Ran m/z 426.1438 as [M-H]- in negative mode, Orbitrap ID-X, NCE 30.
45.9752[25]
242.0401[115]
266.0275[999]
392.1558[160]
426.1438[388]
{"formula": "C18H23F6N3S", "smiles": "CN(C)C1CCCCC1NC(=S)NCc1cc(C(F)(F)F)cc(C(F)(F)F)c1"}
